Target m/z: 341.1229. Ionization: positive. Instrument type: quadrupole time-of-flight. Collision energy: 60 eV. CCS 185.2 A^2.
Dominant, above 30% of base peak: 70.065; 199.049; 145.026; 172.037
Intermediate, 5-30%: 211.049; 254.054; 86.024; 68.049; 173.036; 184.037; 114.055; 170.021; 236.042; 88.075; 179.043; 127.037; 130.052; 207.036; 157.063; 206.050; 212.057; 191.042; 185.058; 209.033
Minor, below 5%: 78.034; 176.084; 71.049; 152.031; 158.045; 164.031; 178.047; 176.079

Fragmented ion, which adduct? [M+H]+. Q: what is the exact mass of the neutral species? 340.1147. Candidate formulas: C19H23Cl2F (-1.4 ppm), C15H15F3N4O2 (+2.7 ppm), C10H16N10O2S (-6.5 ppm), C10H22ClN6O3P (-6.8 ppm), C13H14F6N4 (+9.9 ppm); 77 CHNOPSFCl formulas within 10 ppm. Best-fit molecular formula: C15H15F3N4O2. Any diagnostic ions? 70.065 = pyrrolinium (proline/pyrrolidine immonium). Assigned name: 3-hydroxy-N-{1-[4-(trifluoromethyl)phenyl]-1H-pyrazol-4-yl}pyrrolidine-1-carboxamide. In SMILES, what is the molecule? O=C(Nc1cnn(-c2ccc(C(F)(F)F)cc2)c1)N1CCC(O)C1.
